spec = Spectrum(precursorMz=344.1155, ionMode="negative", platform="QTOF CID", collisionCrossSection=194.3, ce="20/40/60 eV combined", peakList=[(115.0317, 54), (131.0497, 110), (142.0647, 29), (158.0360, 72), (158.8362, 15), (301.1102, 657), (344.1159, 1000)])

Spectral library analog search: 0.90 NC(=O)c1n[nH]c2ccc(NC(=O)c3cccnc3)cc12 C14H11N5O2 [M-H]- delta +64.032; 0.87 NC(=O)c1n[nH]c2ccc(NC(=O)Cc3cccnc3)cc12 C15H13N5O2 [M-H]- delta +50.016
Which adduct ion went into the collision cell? [M-H]-
Formulas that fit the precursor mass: C19H15N5O2 (+0.6 ppm), C10H22Cl2FN7O (-5.6 ppm), C16H25ClNO3P (-9.5 ppm); 63 CHNOPSFCl formulas within 10 ppm
Formula: C19H15N5O2
Assigned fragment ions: 301.1102 C18H13N4O-; 158.0360 C8H4N3O-; 115.0317 C7H3N2-
Top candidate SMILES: Cc1ccc2cc(C(=O)Nc3ccc4[nH]nc(C(N)=O)c4c3)ccc2n1
